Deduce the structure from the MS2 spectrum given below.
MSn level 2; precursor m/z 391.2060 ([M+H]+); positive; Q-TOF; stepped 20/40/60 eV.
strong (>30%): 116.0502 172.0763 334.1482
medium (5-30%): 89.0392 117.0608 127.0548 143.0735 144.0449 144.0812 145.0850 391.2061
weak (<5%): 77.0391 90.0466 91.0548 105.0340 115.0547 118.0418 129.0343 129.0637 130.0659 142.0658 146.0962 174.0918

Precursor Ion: C21H31N2O3S+
Formula: C21H30N2O3S
Rdbe: 8
Smiles: C1(NC(=O)c2ccc(CN(C3CC3)S(=O)(=O)CC3CCCCC3)cc2)CC1
